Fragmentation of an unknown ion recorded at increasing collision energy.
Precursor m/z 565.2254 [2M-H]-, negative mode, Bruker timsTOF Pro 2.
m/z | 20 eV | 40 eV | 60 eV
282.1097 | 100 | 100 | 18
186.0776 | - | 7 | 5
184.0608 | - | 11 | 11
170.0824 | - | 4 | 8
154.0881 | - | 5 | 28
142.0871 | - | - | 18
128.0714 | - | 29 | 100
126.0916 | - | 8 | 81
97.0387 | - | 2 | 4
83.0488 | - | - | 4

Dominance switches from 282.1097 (C12H16N3O5-) to 128.0714 (C6H10NO2-) across the collision energy range.
Q: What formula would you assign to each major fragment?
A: 282.1097 C12H16N3O5-; 184.0608 C8H10NO4-; 154.0881 C8H12NO2-; 142.0871 C7H12NO2-; 128.0714 C6H10NO2-; 126.0916 C7H12NO-
Q: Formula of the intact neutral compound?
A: C12H17N3O5
Q: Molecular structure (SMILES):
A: Cc1noc(COCC(=O)N2CCCC(C(=O)O)C2)n1
